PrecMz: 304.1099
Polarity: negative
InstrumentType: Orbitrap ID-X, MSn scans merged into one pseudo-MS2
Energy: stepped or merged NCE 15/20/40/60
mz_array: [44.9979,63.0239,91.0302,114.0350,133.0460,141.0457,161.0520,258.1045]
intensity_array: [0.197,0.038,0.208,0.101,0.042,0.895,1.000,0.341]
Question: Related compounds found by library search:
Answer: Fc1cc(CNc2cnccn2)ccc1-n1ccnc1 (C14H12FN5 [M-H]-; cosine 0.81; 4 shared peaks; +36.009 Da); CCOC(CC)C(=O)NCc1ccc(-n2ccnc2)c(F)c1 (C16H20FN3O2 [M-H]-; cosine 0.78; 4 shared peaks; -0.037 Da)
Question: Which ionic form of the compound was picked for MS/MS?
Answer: [M+HCOO]-
Question: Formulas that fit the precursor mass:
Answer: C14H14FN3O (-1.5 ppm), C9H14F5N3 (+3.5 ppm), C16H18ClN (-4.2 ppm), C7H11F2N9 (+4.4 ppm); 7 CHNOPSFCl formulas within 5 ppm
Question: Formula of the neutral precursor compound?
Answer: C14H14FN3O
Question: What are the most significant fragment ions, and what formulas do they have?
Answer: 258.1045 C14H13FN3O-, 161.0520 C9H6FN2-, 141.0457 C9H5N2-
Question: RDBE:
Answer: 9
Question: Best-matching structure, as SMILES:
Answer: c1(-c2ccn[nH]2)ccc(F)c(C(=O)NCC2CC2)c1
